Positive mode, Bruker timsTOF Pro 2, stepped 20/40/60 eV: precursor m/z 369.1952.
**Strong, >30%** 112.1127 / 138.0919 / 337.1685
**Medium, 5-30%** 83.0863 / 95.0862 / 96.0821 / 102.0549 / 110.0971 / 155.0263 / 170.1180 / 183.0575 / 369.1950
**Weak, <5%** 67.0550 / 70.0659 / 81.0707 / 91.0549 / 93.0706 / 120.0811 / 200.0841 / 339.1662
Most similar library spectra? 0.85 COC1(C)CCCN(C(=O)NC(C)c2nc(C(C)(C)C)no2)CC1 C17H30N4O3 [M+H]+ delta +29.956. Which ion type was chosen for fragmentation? [M+H]+. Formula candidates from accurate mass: C11H29N8O2PS (+2.0 ppm), C19H29ClN2O3 (+3.4 ppm), C12H23F3N8O2 (-4.6 ppm); 55 CHNOPSFCl formulas within 10 ppm. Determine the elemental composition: C19H29ClN2O3. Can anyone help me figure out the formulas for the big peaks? 337.1685 C18H26ClN2O2+; 138.0919 C8H12NO+; 112.1127 C7H14N+; 96.0821 C6H10N+; 95.0862 C7H11+. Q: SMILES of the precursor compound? CCOc1ccc(Cl)cc1CCNC(=O)N1CCCC(C)(OC)CC1. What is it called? N-[2-(5-chloro-2-ethoxyphenyl)ethyl]-4-methoxy-4-methylazepane-1-carboxamide.
